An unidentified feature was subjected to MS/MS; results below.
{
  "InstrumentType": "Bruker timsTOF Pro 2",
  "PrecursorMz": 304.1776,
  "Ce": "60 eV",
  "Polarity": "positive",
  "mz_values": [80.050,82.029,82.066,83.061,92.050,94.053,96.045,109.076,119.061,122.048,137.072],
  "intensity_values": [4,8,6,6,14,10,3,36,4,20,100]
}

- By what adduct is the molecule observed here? [M+H]+
- Molecular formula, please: C15H21N5O2
- Structure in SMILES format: CCc1nn(C)cc1C(=O)NC1CCCC1Oc1cn[nH]c1
